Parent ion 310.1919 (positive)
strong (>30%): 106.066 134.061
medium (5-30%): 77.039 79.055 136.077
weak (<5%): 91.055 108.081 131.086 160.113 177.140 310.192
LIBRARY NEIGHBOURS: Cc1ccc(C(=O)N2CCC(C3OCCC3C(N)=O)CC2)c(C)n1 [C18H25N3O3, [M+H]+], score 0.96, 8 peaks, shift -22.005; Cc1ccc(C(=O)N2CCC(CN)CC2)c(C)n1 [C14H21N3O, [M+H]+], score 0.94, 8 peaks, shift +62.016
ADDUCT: [M+H]+
FORMULA: C19H23N3O
DIAGNOSTIC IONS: 77.039 = phenyl
SMILES: Cc1ccc(C(=O)N2CC(CN)C(c3ccccc3)C2)c(C)n1
INSTRUMENT: Bruker timsTOF Pro 2
COLLISION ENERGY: 40 eV
CCS: 182.0
